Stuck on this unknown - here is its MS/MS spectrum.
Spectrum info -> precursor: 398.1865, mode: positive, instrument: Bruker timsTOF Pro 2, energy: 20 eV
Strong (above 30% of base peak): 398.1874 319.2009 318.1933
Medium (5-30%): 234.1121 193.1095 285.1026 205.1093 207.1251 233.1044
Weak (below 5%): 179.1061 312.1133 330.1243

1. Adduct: [M+H]+
2. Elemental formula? C17H27N5O4S
3. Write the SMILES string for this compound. Cn1nccc1N1CCCC(N(CC(=O)NC2CCCC2)S(C)(=O)=O)C1=O
